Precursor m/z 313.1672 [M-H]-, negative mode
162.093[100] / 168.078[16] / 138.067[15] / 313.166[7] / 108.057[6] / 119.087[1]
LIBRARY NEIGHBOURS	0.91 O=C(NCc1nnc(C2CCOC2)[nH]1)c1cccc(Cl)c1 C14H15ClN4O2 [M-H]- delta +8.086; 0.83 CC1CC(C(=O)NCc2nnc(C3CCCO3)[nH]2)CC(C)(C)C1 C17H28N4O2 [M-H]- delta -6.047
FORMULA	C17H22N4O2
PRECURSOR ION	C17H21N4O2-
FRAGMENTS	162.093 C10H12NO-; 138.067 C6H8N3O-; 108.057 C5H6N3-
SMILES	CC(C)c1ccc(C(=O)NCc2nnc(C3CCOC3)[nH]2)cc1
NAME	N-{[5-(oxolan-3-yl)-4H-1,2,4-triazol-3-yl]methyl}-4-(propan-2-yl)benzamide
INSTRUMENT	Bruker timsTOF Pro 2
COLLISION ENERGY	40 eV
CCS	191.5
